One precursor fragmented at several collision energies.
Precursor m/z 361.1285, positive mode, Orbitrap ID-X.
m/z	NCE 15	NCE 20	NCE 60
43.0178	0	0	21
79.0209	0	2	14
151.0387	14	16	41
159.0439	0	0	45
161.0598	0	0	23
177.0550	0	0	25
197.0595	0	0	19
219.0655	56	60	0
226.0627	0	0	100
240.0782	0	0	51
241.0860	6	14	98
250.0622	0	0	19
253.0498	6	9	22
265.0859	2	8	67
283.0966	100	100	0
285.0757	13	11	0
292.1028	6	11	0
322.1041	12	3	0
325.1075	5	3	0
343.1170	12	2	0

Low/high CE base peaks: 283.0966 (C17H15O4+) / 226.0627 (C14H10O3+).
Precursor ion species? [M+H]+. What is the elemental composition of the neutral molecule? C19H20O7. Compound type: Organoheterocyclic compounds > Benzofurans. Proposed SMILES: COC(=O)C1C(CC(C)=O)C=CC(O)C12Oc1cc(C)cc(O)c1C2=O.
